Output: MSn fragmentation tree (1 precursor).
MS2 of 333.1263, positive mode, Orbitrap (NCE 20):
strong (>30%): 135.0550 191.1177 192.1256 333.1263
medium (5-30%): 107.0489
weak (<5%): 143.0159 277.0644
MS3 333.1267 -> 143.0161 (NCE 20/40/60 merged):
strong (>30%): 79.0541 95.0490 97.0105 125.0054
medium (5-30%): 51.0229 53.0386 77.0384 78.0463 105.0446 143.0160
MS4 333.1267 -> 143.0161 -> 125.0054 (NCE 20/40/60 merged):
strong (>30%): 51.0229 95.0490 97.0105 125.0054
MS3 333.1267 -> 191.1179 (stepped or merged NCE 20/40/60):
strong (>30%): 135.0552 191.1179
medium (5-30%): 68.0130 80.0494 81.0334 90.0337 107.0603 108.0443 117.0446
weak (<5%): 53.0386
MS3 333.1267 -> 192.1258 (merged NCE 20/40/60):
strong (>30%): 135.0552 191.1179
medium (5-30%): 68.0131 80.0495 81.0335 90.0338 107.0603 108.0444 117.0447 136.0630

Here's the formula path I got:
C17H21N2O3S+ -(C11H14N2O)-> C6H7O2S+ -(H2O)-> C6H5OS+
C17H21N2O3S+ -(C6H6O2S)-> C11H15N2O+
C17H21N2O3S+ -(C6H5O2S)-> C11H16N2O+
The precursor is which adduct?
[M+H]+
Formula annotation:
C17H20N2O3S
Output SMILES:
C(=NNS(=O)(=O)c1ccccc1)c1ccc(OCCCC)cc1
